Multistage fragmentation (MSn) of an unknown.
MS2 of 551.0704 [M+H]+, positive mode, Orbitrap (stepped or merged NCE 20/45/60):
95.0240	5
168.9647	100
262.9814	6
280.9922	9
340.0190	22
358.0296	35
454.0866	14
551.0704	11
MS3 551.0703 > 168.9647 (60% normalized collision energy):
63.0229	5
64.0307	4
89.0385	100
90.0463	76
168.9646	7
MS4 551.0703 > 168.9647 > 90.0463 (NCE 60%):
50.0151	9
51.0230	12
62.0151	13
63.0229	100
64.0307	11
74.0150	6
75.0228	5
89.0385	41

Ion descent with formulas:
C21H24BrN6O5S+ -(C14H18N6O5S)-> C7H6Br+ -(Br)-> C7H6+
Chemical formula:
C21H23BrN6O5S
Elucidated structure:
n1c(C(=O)c2cncnc2NC2CC(O)C(COS(N)(=O)=O)C2)ccn1Cc1cccc(Br)c1
